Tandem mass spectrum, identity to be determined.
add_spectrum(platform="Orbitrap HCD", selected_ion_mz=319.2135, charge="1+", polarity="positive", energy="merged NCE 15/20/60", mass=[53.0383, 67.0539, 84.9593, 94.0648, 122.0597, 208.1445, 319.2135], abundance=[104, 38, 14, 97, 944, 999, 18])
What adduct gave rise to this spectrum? [M+H]+
Formula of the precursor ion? C17H27N4O2+
Interpret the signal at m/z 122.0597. C7H8NO+
Which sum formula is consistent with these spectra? C17H26N4O2
Functional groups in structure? methoxy, tertiary amine, urea, pyridine, piperazine
What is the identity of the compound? N-CYCLOPENTYL-4-[(6-METHOXYPYRIDIN-3-YL)METHYL]PIPERAZINE-1-CARBOXAMIDE
Translate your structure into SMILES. COc1ccc(CN2CCN(C(=O)NC3CCCC3)CC2)cn1
